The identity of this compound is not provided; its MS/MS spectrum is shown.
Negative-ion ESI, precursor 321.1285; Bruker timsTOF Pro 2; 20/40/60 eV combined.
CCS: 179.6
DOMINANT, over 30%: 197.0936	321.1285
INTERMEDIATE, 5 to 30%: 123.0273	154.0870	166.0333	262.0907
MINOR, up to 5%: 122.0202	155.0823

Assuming [M-H]-, subtracting the adduct gives 321.1285 + 1.0073 = 322.1358 Da for the neutral.
Mass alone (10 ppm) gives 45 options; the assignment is C16H22N2O3S, error +2.1 ppm, RDBE 7.
How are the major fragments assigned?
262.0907 C14H16NO2S-, loss of C2H5NO
197.0936 C9H13N2O3-, loss of C7H8S
166.0333 C8H8NOS-, loss of C8H13NO2
154.0870 C8H12NO2-, loss of C8H9NOS
123.0273 C7H7S-, loss of C9H14N2O3
Cleavage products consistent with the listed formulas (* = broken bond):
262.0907 *C(NC(=O)c1sccc1C1CC1)C1CCOCC1
197.0936 *C(=O)NC(CC(N)=O)C1CCOCC1
166.0333 *NC(=O)c1sccc1C1CC1
154.0870 *C(CC(N)=O)C1CCOCC1
What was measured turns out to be NC(=O)CC(NC(=O)c1sccc1C1CC1)C1CCOCC1, i.e. C16H22N2O3S.
